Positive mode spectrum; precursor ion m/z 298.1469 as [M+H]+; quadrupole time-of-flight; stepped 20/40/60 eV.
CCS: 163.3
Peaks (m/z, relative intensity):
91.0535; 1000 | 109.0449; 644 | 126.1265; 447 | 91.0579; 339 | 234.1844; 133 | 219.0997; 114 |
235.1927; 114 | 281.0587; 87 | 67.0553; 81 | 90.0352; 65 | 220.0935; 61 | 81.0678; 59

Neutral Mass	297.1399
Formula	C15H23NO3S
Precursor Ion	C15H24NO3S+
Fragments	126.1265 C8H16N+, 91.0535 C7H7+, 67.0553 C5H7+
Rdbe	5
Smiles	O=S(=O)(Cc1ccccc1)NCC1(CCO)CCCC1
